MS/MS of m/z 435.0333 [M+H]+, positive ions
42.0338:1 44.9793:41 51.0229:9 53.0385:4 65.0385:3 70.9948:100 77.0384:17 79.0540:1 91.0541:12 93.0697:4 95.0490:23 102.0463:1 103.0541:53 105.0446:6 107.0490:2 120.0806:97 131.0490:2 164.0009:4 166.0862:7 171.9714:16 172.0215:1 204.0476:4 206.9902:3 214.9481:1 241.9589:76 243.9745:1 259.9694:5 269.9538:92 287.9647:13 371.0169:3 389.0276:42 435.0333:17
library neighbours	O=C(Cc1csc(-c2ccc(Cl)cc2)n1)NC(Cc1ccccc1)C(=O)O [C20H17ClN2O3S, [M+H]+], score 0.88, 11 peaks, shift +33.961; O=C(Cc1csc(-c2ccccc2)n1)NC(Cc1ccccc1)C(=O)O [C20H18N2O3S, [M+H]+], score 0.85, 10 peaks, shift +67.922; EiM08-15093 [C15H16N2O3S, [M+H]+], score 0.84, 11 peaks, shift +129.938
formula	C20H16Cl2N2O3S
fragments	269.9538 C11H6Cl2NOS+, 241.9589 C10H6Cl2NS+, 120.0806 C8H10N+
smiles	c1(CC(NC(=O)Cc2csc(-c3c(Cl)cccc3Cl)n2)C(=O)O)ccccc1
instrument	Orbitrap ID-X, MSn scans merged into one pseudo-MS2
collision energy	NCE 20/30/40/60 merged
